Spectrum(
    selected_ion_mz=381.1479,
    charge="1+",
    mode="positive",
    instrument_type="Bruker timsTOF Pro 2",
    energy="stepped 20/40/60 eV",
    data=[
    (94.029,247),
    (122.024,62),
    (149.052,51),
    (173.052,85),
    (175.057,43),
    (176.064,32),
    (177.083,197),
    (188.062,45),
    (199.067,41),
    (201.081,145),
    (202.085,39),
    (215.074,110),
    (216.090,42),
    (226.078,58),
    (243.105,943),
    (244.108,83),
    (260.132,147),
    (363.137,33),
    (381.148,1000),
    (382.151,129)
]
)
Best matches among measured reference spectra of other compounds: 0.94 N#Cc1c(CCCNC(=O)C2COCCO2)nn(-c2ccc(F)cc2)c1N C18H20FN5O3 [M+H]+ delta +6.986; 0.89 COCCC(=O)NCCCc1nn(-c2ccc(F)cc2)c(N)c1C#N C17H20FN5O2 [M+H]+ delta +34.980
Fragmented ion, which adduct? [M+H]+
Formula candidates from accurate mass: C16H18F2N6O3 (-0.6 ppm), C19H17FN6O2 (+2.4 ppm), C11H18F6N6O2 (+2.8 ppm), C15H22F6O4 (-4.2 ppm), C15H25ClF4O4 (+7.6 ppm); 119 CHNOPSFCl formulas within 10 ppm
Which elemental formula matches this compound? C19H17FN6O2
What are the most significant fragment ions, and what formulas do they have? 260.132 C13H15FN5+, 243.105 C13H12FN4+, 94.029 C5H4NO+
What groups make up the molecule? amide; nitrile; benzene ring; pyridine; pyrazole; aryl fluoride
Output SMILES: c1cc(F)ccc1-n1nc(CCCNC(=O)c2ncccc2O)c(C#N)c1N
Chemical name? N-{3-[5-amino-4-cyano-1-(4-fluorophenyl)-1H-pyrazol-3-yl]propyl}-3-hydroxypyridine-2-carboxamide
